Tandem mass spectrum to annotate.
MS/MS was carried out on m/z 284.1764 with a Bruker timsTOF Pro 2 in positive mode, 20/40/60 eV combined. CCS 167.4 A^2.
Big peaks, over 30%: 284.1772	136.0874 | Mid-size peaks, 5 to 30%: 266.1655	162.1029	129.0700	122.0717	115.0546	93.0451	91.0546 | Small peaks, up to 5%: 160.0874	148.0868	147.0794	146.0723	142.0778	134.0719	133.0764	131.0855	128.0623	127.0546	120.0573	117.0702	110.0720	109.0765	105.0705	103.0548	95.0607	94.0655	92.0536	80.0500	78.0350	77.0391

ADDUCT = [M+H]+
NEUTRAL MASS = 283.1685
PRECURSOR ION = C17H22N3O+
FRAGMENTS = 266.1655 C17H20N3+; 162.1029 C9H12N3+; 136.0874 C7H10N3+; 122.0717 C6H8N3+; 93.0451 C5H5N2+
NEUTRAL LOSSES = H2O (water) to 266.1655
DIAGNOSTIC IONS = 91.0546 = benzyl/tropylium
FORMULA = C17H21N3O
RDBE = 9
GROUPS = alcohol; aniline nitrogen; benzene ring; piperidine; pyrimidine
SMILES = Cc1ccnc(N2CCC(c3ccccc3)C(CO)C2)n1
